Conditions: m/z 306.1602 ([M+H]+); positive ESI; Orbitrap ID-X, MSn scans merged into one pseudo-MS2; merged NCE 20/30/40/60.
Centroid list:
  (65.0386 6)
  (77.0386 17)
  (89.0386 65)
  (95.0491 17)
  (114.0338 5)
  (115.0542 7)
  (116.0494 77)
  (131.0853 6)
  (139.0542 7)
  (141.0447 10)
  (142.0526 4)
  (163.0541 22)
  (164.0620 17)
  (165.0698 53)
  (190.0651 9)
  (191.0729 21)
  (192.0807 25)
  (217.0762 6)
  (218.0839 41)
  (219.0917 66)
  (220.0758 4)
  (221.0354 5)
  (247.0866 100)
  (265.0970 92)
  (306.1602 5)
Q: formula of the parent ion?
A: C19H20N3O+
Q: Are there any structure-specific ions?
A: 77.0386 = phenyl
Q: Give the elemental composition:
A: C19H19N3O
Q: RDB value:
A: 12
Q: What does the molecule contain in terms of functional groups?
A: amide, benzene ring, pyrazole
Q: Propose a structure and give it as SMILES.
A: CCN(C)C(=O)c1cc(-c2ccccc2)n(-c2ccccc2)n1
